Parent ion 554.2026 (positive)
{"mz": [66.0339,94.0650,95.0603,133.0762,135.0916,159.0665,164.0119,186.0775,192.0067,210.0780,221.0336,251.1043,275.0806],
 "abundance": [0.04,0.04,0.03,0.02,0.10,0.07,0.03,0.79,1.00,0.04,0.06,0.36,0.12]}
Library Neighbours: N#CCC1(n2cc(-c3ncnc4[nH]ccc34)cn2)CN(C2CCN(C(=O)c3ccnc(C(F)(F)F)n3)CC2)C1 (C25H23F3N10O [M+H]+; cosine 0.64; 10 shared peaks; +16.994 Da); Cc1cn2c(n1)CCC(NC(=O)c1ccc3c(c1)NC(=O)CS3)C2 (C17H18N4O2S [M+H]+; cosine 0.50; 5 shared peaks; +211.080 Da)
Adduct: [M+H]+
Formula: C26H23F4N9O
Precursor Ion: C26H24F4N9O+
Rdbe: 18
Class: Organoheterocyclic compounds > Pyridines and derivatives > Pyridinecarboxylic acids and derivatives
Groups: amide; tertiary amine; nitrile; pyridine; piperidine; pyrazole; pyrimidine
Smiles: N#CCC1(n2cc(-c3ncnc4[nH]ccc34)cn2)CN(C2CCN(C(=O)c3ccnc(C(F)(F)F)c3F)CC2)C1
Name: Itacitinib
Instrument: Orbitrap ID-X
Collision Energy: NCE 60%
